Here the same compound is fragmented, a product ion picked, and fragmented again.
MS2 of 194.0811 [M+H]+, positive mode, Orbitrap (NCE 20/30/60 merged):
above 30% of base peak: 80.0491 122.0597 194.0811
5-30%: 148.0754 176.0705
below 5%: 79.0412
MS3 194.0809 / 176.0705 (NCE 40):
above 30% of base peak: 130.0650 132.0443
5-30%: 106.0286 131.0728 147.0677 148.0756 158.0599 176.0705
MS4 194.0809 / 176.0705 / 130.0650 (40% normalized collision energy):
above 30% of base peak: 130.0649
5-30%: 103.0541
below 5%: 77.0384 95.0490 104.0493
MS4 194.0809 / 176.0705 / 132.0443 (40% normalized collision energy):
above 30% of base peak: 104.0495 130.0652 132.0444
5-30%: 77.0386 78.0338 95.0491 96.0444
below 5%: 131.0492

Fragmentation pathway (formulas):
C10H12NO3+, minus H2O gives C10H10NO2+, minus CH2O2 gives C9H8N+
C10H12NO3+, minus H2O gives C10H10NO2+, minus C2H4O gives C8H6NO+
Molecular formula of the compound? C10H11NO3. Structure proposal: O=C(O)C1CC(O)(c2cccnc2)C1.
